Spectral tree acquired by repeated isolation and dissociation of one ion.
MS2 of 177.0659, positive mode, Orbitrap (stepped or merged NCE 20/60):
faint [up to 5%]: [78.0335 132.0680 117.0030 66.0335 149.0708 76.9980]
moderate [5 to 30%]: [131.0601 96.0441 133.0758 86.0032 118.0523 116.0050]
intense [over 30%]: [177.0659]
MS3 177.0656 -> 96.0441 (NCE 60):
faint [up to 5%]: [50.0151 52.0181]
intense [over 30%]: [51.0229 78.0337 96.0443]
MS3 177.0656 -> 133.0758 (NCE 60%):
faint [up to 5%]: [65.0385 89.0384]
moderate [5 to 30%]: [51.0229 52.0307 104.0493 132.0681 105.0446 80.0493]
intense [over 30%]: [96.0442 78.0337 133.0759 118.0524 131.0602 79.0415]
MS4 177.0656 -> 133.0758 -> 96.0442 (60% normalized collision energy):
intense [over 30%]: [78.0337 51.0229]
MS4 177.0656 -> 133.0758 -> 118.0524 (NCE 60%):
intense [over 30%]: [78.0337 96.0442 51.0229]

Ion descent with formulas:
C9H9N2O2+ -(CO2)-> C8H9N2+ -(CH3)-> C7H6N2+
1. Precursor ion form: [M+H]+
2. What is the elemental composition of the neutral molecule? C9H8N2O2
3. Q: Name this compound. 3-METHYLIMIDAZO[1,2-A]PYRIDINE-7-CARBOXYLIC ACID
4. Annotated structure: OC(=O)c1ccn2c(C)cnc2c1
